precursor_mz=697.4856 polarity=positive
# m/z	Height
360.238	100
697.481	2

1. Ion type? [2M+Na]+
2. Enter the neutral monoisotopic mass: 337.2478
3. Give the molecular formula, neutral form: C17H31N5O2
4. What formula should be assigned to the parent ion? C34H62N10NaO4+
5. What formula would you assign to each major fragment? 360.238 C17H31N5NaO2+
6. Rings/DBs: 5
7. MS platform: Bruker timsTOF Pro 2
8. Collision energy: 20 eV
9. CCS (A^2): 273.0
